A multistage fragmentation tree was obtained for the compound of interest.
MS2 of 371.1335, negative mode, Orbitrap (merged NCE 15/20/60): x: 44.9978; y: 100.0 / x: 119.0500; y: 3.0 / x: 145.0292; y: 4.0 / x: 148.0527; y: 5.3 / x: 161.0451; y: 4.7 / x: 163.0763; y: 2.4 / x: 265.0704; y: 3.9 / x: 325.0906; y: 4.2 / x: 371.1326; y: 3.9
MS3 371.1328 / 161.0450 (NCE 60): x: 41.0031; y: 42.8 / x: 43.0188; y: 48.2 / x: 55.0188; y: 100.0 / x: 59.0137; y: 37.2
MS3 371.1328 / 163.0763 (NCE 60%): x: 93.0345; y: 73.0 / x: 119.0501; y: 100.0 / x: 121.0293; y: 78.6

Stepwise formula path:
C17H23O9-, minus C11H14O4 gives C6H9O5-
C17H23O9-, minus C7H12O7 gives C10H11O2-
- Adduct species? [M+HCOO]-
- Elemental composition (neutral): C16H22O7
- Compound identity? Eugenyl glucoside
- Proposed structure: C=CCc1ccc(OC2OC(CO)C(O)C(O)C2O)c(OC)c1
